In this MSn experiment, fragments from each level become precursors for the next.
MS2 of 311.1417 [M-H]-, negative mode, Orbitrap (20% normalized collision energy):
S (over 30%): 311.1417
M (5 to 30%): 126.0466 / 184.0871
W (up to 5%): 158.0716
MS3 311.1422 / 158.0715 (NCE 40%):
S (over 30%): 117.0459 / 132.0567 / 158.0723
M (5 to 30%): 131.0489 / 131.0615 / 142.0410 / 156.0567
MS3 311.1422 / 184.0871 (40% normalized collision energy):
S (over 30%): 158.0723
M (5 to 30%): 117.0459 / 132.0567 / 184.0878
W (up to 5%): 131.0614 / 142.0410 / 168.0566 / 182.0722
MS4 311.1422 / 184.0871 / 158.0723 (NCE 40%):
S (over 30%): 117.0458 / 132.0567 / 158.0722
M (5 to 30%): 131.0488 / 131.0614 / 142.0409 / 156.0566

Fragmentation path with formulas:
C16H16FN6-, minus C7H8FN3 gives C9H8N3-
C16H16FN6-, minus C5H6FN3 gives C11H10N3-, minus C2H2 gives C9H8N3-
Give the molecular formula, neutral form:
C16H17FN6
Structure, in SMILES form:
Cc1ncnc(N2CCN(c3nc4ccccc4[nH]3)CC2)c1F
